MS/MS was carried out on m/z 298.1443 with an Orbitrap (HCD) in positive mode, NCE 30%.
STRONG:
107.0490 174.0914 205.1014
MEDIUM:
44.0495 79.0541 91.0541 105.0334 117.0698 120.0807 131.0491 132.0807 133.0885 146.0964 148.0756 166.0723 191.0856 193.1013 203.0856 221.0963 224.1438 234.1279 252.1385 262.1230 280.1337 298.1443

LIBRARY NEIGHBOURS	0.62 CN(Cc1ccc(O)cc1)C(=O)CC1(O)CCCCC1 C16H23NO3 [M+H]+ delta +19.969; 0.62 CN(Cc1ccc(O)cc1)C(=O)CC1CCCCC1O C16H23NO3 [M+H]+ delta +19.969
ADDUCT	[M+H]+
FORMULA	C18H19NO3
CLASS	Pyrrolidines
NAME	L-Clausenamide
SMILES	CN1C(=O)C(O)C(c2ccccc2)C1C(O)c1ccccc1
